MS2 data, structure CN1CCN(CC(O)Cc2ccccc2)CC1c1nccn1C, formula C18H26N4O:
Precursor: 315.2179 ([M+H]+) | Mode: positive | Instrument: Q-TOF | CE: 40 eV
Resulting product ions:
[
70.066,4 "C4H8N+"
83.061,8 "C4H7N2+"
97.076,19 "C5H9N2+"
98.084,100 "C5H10N2+"
111.092,2 "C6H11N2+"
113.108,13 "C6H13N2+"
117.070,5 "C9H9+"
124.100,10 "C7H12N2+"
190.123,13 "C12H16NO+"
218.142,16 "C13H18N2O+"
233.166,45 "C14H21N2O+"
]
CCS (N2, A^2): 176.5
